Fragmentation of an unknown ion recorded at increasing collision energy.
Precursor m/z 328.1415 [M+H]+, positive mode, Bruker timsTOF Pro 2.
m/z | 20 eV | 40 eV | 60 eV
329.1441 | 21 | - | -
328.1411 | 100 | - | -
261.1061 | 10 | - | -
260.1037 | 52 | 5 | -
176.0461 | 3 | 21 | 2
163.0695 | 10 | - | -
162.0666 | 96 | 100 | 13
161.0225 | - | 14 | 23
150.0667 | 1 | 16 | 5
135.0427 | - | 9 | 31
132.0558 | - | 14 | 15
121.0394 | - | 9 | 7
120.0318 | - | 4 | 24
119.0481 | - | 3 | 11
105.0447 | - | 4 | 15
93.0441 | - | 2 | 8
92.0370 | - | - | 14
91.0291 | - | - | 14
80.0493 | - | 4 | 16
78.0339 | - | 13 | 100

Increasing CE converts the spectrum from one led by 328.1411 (C16H18N5O3+) to one led by 78.0339 (C5H4N+).
Fragments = 260.1037 C13H14N3O3+; 176.0461 C8H6N3O2+; 162.0666 C8H8N3O+; 150.0667 C7H8N3O+; 132.0558 C7H6N3+; 105.0447 C6H5N2+; 92.0370 C5H4N2+; 91.0291 C5H3N2+
Formula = C16H17N5O3
Smiles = COc1ncccc1-c1noc(C2OCCC2Cn2ccnc2)n1
Name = 3-{5-[(2S,3S)-3-[(1H-imidazol-1-yl)methyl]oxolan-2-yl]-1,2,4-oxadiazol-3-yl}-2-methoxypyridine
